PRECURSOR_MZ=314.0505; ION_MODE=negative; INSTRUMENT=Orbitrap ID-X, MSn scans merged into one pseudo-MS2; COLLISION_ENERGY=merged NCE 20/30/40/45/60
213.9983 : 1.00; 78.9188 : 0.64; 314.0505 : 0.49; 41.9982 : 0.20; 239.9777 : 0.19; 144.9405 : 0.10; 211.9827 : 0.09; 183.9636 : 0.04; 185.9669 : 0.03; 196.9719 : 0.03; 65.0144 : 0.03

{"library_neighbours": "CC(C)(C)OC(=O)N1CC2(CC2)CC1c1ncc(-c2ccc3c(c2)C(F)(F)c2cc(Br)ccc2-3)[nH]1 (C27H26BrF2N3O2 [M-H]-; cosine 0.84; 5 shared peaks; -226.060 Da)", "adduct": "[M-H]-", "formula": "C12H18BrN3O2", "precursor_ion": "C12H17BrN3O2-", "fragments": "213.9983 C7H9BrN3-, 78.9188 Br-, 41.9982 CNO-", "diagnostic_ions": "78.9188 = bromide; 41.9982 = cyanate", "smiles": "CC(C)(C)OC(=O)N1CCCC1c1ncc(Br)[nH]1"}
